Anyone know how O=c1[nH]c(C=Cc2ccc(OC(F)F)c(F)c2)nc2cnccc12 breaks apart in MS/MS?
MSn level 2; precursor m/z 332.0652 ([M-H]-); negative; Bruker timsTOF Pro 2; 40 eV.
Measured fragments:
221.052:15 244.052:38[C15H6N3O-] 264.058:40[C15H7FN3O-] 265.065:51[C15H8FN3O-] 280.053:100[C15H7FN3O2-] 281.061:53[C15H8FN3O2-] 312.060:39[C16H8F2N3O2-] 332.066:51[C16H9F3N3O2-]
Collision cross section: 176.0
